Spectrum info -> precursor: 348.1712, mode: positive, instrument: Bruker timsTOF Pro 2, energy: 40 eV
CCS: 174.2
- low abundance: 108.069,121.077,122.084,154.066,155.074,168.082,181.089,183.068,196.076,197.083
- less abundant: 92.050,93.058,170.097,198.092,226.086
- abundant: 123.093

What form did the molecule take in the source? [M+H]+. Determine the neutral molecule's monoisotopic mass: 347.1634. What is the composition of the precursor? C21H22N3O2+. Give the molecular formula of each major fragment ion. 198.092 C13H12NO+, 170.097 C12H12N+, 123.093 C7H11N2+, 93.058 C6H7N+, 92.050 C6H6N+. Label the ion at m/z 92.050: C6H6N+. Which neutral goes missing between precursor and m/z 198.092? C8H10N2O. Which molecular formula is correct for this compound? C21H21N3O2. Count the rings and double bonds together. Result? 13. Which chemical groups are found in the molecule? amide, benzene ring, pyridine. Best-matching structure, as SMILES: c1ccc(COc2cccc(CC(=O)N(C)c3cccc(C)n3)c2)cn1.
